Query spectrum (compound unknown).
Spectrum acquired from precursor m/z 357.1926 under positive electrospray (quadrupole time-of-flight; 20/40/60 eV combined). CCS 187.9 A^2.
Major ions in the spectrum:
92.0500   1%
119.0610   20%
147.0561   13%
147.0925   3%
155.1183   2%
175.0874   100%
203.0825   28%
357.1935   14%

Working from [M+H]+: M = 357.1926 - 1.0073 = 356.1853 Da.
Exam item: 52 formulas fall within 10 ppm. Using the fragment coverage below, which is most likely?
C12H24N10OS -0.6 ppm, 82%
C19H24N4O3 +1.4 ppm, 99%
C13H25N8O2P +4.3 ppm, 99%
C12H21FN10O2 +5.7 ppm, 99%
Fragment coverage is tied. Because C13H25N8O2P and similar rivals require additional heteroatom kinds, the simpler C19H24N4O3 is chosen (+1.4 ppm; RDBE 10).
Sub-formulas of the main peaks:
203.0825 C11H11N2O2+, loss of C8H14N2O
175.0874 C10H11N2O+, loss of C9H14N2O2
147.0925 C9H11N2+, loss of C10H14N2O3
147.0561 C8H7N2O+, loss of C11H18N2O2
119.0610 C7H7N2+, loss of C12H18N2O3
Substructures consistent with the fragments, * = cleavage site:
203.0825 *C(=O)Cn1c(=O)n(CC)c2ccccc21
175.0874 *Cn1c(=O)n(CC)c2ccccc21
Pretty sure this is CCn1c(=O)n(CC(=O)N2CCCC3C(=O)N(C)CC32)c2ccccc21 - formula checks out as C19H24N4O3.
